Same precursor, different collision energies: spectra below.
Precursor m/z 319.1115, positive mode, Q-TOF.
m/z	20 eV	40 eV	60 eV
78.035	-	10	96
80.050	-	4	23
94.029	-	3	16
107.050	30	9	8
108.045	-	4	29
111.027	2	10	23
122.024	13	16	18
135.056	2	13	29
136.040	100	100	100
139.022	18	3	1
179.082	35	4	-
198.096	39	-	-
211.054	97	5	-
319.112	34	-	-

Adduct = [M+H]+
Formula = C16H18N2O3S
Name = 4-(2-methoxypyridine-3-carbonyl)-3-(5-methylfuran-2-yl)thiomorpholine
Smiles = O(C)c1ncccc1C(=O)N1CCSCC1c1ccc(C)o1
